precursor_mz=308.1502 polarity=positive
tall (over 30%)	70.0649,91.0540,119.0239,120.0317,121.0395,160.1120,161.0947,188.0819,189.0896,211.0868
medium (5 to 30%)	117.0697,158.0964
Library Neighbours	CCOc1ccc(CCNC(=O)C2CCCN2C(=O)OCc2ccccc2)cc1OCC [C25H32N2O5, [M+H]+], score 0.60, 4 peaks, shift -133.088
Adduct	[M+H]+
Formula	C17H17N5O
Fragments	160.1120 C11H14N+, 158.0964 C11H12N+, 117.0697 C9H9+, 91.0540 C7H7+, 70.0649 C4H8N+
Diagnostic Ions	91.0540 = benzyl/tropylium, 70.0649 = pyrrolinium (proline/pyrrolidine immonium)
Smiles	O=C(c1ccc2nnnn2c1)N1CCCC1Cc1ccccc1
Instrument	Orbitrap ID-X
Collision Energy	NCE 30
